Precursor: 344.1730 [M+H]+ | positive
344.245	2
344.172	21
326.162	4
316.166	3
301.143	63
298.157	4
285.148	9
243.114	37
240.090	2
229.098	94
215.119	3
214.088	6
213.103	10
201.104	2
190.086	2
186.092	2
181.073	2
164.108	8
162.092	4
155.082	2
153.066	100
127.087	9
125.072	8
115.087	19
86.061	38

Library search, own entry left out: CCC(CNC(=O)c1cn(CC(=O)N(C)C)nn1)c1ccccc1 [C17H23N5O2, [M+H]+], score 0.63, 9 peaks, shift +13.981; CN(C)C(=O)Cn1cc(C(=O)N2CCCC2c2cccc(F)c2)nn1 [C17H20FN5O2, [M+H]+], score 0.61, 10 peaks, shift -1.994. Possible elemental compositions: C14H28ClF2N3S (-1.0 ppm), C9H23ClFN9O2 (+2.9 ppm), C17H21N5O3 (+3.7 ppm), C12H27FN3O5P (-4.4 ppm), C14H27F2NO4S (+8.3 ppm); 41 CHNOPSFCl formulas within 10 ppm. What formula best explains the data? C17H21N5O3. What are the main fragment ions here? 326.162 C17H20N5O2+, 164.108 C10H14NO+, 86.061 C4H8NO+. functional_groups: amide, methoxy, benzene ring. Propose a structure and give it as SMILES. COc1ccc2c(c1NC(=O)c1cn(CC(=O)N(C)C)nn1)CCC2. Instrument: Bruker timsTOF Pro 2. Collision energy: 20 eV.
